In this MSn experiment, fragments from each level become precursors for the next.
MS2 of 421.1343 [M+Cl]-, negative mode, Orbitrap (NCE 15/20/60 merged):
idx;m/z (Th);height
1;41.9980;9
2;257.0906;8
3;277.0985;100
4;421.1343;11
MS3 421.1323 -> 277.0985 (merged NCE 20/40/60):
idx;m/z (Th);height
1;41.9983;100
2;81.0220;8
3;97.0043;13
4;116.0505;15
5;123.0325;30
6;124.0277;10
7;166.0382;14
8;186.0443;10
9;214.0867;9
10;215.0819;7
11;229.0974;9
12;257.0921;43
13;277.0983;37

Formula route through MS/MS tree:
C21H23ClFN2O4- -(C4H10ClFO2)-> C17H13N2O2-
FORMULA: C21H23FN2O4
SMILES: CC(NC(=O)C(Cc1ccccc1)NC(=O)OCc1ccccc1)C(=O)CF
